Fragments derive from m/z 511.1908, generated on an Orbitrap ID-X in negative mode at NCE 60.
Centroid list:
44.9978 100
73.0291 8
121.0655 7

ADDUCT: [M+HCOO]-
NEUTRAL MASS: 466.1922
PRECURSOR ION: C26H33ClFO7-
FRAGMENTS: 121.0655 C8H9O-; 73.0291 C3H5O2-; 44.9978 CHO2-
FORMULA: C25H32ClFO5
RDBE: 9
CLASS: Lipids and lipid-like molecules > Steroids and steroid derivatives > Pregnane steroids
GROUPS: ester, ketone, alcohol, steroid-type tetracycle
NAME: Clobetasol propionate
SMILES: CCC(=O)OC1(C(=O)CCl)C(C)CC2C3CCC4=CC(=O)C=CC4(C)C3(F)C(O)CC21C
